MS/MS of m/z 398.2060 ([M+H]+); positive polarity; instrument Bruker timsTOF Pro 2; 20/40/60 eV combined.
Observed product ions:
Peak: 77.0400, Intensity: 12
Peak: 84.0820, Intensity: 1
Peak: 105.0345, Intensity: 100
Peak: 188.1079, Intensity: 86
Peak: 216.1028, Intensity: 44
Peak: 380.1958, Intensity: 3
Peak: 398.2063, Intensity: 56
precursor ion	C20H27F3N3O2+
fragments	216.1028 C13H14NO2+
formula	C20H26F3N3O2
rdbe	8
smiles	CC1(C(=O)NCC2CCN(CC(F)(F)F)C2)CCCN1C(=O)c1ccccc1
